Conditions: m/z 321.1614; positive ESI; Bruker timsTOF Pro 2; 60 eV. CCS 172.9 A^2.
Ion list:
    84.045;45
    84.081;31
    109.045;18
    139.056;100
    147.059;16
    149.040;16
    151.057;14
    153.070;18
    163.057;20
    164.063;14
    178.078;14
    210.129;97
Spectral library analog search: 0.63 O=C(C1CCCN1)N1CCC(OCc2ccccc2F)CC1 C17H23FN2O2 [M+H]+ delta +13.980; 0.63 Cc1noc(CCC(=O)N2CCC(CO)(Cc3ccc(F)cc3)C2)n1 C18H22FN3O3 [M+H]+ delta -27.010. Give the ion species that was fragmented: [M+H]+. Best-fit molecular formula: C17H21FN2O3. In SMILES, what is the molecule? COc1cccc(C2CCN(C(=O)C3CNC(=O)C3)CC2)c1F.
